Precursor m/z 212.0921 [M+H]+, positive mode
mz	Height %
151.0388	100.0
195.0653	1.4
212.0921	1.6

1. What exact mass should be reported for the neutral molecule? 211.0845
2. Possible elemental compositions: C10H13NO4 (+1.7 ppm), C8H15F2NOS (+2.8 ppm), C7H14FNO5 (-3.7 ppm), C11H9N5 (-4.6 ppm)
3. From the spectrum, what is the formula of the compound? C10H13NO4
4. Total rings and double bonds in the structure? 5
5. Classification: Benzenoids > Phenols
6. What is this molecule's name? Bryonamide B
7. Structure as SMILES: COc1cc(C(=O)NCCO)ccc1O
8. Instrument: Orbitrap ID-X
9. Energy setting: NCE 20
